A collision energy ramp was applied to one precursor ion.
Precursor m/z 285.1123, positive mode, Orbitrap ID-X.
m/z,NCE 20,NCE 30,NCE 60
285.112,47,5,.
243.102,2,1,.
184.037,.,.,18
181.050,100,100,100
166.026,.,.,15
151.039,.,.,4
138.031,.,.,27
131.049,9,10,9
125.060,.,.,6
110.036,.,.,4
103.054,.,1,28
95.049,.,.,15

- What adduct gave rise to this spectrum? [M+H]+
- Main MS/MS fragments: 181.050 C9H9O4+; 166.026 C8H6O4+; 138.031 C7H6O3+; 131.049 C9H7O+; 103.054 C8H7+; 95.049 C6H7O+
- What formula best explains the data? C17H16O4
- Chemical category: Phenylpropanoids and polyketides > Linear 1,3-diarylpropanoids > Chalcones and dihydrochalcones
- Natural-product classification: Shikimates and Phenylpropanoids > Flavonoids
- Library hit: Flavokawain b
- Output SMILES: COc1cc(O)c(C(=O)C=Cc2ccccc2)c(OC)c1
